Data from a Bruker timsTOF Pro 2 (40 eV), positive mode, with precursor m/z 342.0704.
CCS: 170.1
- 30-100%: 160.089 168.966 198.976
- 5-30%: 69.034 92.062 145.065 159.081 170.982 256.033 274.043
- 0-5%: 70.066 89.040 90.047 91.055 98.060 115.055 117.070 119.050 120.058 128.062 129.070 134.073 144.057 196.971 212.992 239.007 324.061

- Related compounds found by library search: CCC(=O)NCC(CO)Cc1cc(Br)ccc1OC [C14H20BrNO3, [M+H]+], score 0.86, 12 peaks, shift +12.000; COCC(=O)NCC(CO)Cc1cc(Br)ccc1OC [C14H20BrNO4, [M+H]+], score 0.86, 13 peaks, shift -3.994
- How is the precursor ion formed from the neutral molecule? [M+H]+
- Proposed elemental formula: C15H20BrNO3
- Product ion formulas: 274.043 C11H17BrNO2+, 198.976 C8H8BrO+, 170.982 C7H8Br+, 168.966 C7H6Br+, 160.089 C11H12O+, 159.081 C11H11O+, 145.065 C10H9O+, 69.034 C4H5O+
- What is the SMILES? COc1ccc(Br)cc1CC(CO)CNC(=O)C1CC1
